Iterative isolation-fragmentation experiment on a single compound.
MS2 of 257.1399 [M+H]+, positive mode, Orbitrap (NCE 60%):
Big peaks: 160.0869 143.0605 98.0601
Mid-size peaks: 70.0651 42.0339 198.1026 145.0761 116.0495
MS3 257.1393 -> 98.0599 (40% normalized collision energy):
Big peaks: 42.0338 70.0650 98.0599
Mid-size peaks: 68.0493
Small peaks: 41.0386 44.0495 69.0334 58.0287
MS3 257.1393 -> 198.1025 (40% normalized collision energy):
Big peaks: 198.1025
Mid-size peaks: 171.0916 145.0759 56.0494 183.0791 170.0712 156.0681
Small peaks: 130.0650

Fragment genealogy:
C14H17N4O+ -(C9H9N3)-> C5H8NO+
C14H17N4O+ -(C2H5NO)-> C12H12N3+
Q: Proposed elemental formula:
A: C14H16N4O
Q: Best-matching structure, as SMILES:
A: Cc1ccc2ncnc(NC3CC(=O)N(C)C3)c2c1
